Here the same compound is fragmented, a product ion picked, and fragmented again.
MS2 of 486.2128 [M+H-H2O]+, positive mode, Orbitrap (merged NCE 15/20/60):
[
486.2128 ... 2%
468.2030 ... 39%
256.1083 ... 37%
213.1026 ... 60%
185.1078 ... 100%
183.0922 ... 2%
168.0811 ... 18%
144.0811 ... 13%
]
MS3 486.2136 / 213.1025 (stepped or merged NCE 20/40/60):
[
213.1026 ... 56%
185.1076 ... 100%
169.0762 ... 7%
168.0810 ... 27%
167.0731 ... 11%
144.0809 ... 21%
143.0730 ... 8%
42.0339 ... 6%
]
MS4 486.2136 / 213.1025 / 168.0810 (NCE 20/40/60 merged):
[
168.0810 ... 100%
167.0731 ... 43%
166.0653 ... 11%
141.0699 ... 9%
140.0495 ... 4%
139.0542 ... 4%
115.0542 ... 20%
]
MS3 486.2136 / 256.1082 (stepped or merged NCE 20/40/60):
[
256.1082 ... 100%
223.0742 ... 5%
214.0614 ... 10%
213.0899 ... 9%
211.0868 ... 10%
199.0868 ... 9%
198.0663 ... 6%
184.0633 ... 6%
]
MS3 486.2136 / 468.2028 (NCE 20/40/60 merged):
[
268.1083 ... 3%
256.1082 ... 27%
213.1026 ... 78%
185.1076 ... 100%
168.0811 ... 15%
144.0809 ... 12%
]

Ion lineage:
C27H28N5O4+, minus C14H15N3O3 gives C13H13N2O+, minus CH3NO gives C12H10N+
C27H28N5O4+, minus C13H14N2O2 gives C14H14N3O2+
C27H28N5O4+, minus H2O gives C27H26N5O3+
formula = C27H29N5O5
np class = Alkaloids > Anthranilic acid alkaloids
name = Scequinadoline I
smiles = CC(C)C1(O)NC(=O)C(CC2(O)c3ccccc3N3C(=O)C(C)(C)NC32)n2c1nc1ccccc1c2=O
reported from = Pseudallescheria boydii
